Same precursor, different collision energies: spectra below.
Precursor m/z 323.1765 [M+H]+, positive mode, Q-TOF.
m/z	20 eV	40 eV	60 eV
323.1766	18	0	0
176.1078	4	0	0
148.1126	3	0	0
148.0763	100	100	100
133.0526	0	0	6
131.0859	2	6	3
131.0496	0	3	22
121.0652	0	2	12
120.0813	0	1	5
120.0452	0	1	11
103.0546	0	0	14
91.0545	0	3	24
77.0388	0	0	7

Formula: C20H22N2O2
Smiles: O=C(C1NCCOc2ccccc21)N1CC(Cc2ccccc2)C1
